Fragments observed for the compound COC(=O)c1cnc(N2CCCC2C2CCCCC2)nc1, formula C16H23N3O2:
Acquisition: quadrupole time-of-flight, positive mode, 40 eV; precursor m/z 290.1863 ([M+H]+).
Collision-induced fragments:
moz=67.0542 | intensity=0.073 | annotation=C5H7+
moz=79.0540 | intensity=0.041 | annotation=C6H7+
moz=81.0697 | intensity=0.144 | annotation=C6H9+
moz=93.0699 | intensity=0.028 | annotation=C7H9+
moz=95.0856 | intensity=0.257 | annotation=C7H11+
moz=122.0349 | intensity=0.057 | annotation=C5H4N3O+
moz=134.0352 | intensity=0.047 | annotation=C6H4N3O+
moz=137.0357 | intensity=0.025 | annotation=C6H5N2O2+
moz=154.0616 | intensity=0.179 | annotation=C6H8N3O2+
moz=166.0617 | intensity=1.000 | annotation=C7H8N3O2+
moz=290.1873 | intensity=0.037 | annotation=C16H24N3O2+
